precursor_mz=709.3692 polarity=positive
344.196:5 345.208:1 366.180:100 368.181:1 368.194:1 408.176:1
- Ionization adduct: [2M+Na]+
- Give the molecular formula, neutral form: C19H25N3O3
- Index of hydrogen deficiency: 9
- Instrument: Bruker timsTOF Pro 2
- Which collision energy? 20 eV
- CCS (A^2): 266.3
